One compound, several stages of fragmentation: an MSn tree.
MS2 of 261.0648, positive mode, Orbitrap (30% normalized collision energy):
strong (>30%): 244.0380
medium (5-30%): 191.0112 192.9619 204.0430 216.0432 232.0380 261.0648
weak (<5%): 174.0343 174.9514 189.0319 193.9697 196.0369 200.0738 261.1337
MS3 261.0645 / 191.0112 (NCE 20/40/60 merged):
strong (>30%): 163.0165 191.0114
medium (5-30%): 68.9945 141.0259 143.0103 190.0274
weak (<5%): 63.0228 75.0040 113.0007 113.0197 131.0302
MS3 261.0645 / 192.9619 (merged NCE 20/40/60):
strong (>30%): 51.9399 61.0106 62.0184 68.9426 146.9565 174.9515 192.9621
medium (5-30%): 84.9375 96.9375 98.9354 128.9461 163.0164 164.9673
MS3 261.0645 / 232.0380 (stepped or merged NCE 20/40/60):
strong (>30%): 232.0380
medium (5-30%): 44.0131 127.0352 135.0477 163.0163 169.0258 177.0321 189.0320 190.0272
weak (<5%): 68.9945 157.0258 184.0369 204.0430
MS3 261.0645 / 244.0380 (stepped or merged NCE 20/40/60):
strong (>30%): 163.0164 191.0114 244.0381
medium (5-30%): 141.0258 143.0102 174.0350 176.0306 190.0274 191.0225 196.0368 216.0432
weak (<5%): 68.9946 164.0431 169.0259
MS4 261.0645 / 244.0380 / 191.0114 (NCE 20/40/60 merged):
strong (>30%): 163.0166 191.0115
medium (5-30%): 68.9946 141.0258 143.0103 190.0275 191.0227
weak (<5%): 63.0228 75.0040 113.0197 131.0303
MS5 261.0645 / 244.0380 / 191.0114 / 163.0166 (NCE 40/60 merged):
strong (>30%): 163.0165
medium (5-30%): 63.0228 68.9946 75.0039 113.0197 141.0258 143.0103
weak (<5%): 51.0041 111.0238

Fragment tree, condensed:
C11H9F4N2O+, minus CH3N gives C10H6F4NO+
C11H9F4N2O+, minus H3N gives C11H6F4NO+
ADDUCT: [M+H]+
FORMULA: C11H8F4N2O
SMILES: NCc1cc(-c2ccc(F)c(C(F)(F)F)c2)no1
